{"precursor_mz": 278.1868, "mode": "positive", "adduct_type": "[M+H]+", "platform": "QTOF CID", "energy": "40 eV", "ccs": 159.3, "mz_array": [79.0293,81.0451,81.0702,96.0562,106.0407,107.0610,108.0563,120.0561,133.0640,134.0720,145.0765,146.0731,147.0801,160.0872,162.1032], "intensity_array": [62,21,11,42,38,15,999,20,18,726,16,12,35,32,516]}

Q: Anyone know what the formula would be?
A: C15H23N3O2
Q: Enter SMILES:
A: c1cnc(N2CCC(OCC3CCCCO3)CC2)nc1
Q: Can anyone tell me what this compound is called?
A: 2-{4-[(oxan-2-yl)methoxy]piperidin-1-yl}pyrimidine
